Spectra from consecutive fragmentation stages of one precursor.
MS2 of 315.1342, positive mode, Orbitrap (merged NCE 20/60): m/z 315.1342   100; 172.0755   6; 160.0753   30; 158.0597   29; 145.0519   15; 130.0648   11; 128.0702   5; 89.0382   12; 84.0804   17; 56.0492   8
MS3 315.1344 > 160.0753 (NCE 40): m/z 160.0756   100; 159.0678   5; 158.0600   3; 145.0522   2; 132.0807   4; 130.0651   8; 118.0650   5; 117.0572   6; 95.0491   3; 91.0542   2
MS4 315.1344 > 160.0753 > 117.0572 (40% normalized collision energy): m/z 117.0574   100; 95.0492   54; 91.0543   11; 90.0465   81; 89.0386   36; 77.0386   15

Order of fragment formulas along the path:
C17H19N2O4+ -(C7H9NO3)-> C10H10NO+ -(C2H3O)-> C8H7N+
1. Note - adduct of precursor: [M+H]+
2. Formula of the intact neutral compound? C17H18N2O4
3. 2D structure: Cn1c(C(=O)N2CCCC(C(=O)O)C2)cc(=O)c2ccccc21
